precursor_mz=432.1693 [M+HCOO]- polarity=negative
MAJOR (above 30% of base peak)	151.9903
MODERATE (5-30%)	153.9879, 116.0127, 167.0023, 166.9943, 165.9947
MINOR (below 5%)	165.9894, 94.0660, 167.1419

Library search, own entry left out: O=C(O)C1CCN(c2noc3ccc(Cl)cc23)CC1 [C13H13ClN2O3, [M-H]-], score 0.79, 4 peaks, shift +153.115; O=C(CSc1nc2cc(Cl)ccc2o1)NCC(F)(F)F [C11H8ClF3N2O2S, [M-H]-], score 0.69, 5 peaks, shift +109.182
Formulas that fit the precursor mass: C21H26ClN3O2 (-0.7 ppm), C18H30Cl2F3N (+0.9 ppm), C16H26FN5O3S (-7.6 ppm); 78 CHNOPSFCl formulas within 10 ppm
Predicted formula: C21H26ClN3O2
Canonical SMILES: O=C(NCC(C1CC1)C1CC1)C1CCN(c2noc3ccc(Cl)cc23)CC1
MS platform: Bruker timsTOF Pro 2
Collision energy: 60 eV
CCS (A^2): 211.8
